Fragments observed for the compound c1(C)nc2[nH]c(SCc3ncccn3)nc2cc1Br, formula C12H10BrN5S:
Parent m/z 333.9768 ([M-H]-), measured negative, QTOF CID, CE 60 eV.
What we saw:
high | 78.919 [Br-], 240.931 [C7H4BrN3S-]
mid | 146.989, 159.997 [C7H2N3S-]
low | 161.005 [C7H3N3S-], 182.955
CCS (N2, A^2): 170.0
